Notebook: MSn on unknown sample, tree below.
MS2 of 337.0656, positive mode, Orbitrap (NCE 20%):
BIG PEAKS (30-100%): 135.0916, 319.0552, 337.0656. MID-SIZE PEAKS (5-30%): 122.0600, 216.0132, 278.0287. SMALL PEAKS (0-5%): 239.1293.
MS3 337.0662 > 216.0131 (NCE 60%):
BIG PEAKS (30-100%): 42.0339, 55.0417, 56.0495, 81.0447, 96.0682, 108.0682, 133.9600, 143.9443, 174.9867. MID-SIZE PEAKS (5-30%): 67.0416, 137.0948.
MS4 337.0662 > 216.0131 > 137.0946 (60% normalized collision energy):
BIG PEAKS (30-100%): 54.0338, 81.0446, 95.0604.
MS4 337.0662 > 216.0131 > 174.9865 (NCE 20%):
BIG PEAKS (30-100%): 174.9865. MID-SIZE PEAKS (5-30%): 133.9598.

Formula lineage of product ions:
C14H18BrN4O+ -(C7H7NO)-> C7H11BrN3+ -(Br)-> C7H11N3+
C14H18BrN4O+ -(C7H7NO)-> C7H11BrN3+ -(C2H3N)-> C5H8BrN2+
Which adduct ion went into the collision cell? [M+H]+
Proposed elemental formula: C14H17BrN4O
Deduced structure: Cc1nc(C)c(Br)c(N(C)CC(O)c2cccnc2)n1
